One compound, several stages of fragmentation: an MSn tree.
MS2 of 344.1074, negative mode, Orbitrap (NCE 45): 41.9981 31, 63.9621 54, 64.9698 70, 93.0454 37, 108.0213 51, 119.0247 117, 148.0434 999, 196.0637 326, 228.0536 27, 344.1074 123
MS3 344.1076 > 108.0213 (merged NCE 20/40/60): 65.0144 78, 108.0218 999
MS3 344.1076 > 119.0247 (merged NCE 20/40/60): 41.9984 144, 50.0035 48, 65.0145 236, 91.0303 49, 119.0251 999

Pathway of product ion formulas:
C17H18N3O3S- -(C11H15NO2S)-> C6H3N2O-
ADDUCT: [M-H]-
FORMULA: C17H19N3O3S
SMILES: O=C(Nc1cccnc1)c1cccc(S(=O)(=O)N2CCCCC2)c1
